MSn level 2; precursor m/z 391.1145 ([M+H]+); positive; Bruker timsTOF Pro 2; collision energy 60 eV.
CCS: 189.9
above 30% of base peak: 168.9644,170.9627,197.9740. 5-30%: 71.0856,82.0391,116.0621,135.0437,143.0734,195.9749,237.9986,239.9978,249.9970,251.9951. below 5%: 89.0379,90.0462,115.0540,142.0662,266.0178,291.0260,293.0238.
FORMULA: C18H23BrN4O
SMILES: CCC(CC)C(=O)N1CCn2c(Cc3cccc(Br)c3)nnc2C1
